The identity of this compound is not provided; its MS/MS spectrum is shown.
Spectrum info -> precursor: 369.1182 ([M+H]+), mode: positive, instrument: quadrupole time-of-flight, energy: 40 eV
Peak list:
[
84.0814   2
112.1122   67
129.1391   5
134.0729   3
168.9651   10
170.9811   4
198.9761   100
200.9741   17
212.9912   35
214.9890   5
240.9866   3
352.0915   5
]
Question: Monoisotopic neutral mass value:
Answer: 368.1099
Question: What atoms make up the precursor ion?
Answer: C17H26BrN2O2+
Question: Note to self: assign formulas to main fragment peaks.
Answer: 212.9912 C9H10BrO+; 198.9761 C8H8BrO+; 112.1122 C7H14N+
Question: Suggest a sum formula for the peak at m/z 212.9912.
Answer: C9H10BrO+
Question: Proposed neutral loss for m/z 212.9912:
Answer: C8H16N2O
Question: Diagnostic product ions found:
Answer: 84.0814 = tetrahydropyridinium (piperidine type)
Question: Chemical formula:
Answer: C17H25BrN2O2
Question: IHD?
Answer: 6
Question: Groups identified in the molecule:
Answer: amide, methoxy, primary amine, benzene ring, piperidine, aryl bromide
Question: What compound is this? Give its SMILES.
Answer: COc1ccc(Br)cc1CCC(=O)N1CCCC(C(C)N)C1
